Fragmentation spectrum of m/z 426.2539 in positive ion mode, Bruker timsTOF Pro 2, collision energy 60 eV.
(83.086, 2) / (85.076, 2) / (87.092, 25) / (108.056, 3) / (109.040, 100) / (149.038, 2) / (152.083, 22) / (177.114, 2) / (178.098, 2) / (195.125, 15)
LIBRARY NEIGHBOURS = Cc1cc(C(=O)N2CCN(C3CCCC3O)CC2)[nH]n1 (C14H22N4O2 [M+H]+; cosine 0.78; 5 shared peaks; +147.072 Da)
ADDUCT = [M+H]+
CANDIDATE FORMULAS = C21H41Cl2NO3 (+0.6 ppm), C20H35N5O3S (+1.3 ppm), C17H39N5O3S2 (-6.6 ppm), C24H37ClFNO2 (-7.2 ppm), C20H40FNO3S2 (+7.7 ppm); 59 CHNOPSFCl formulas within 10 ppm
FORMULA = C20H35N5O3S
FRAGMENTS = 152.083 C7H10N3O+, 109.040 C5H5N2O+, 87.092 C4H11N2+
SMILES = Cc1cc(C(=O)N2CCN(S(=O)(=O)N(C)C3CCCCC3)CC2)nn1C(C)(C)C
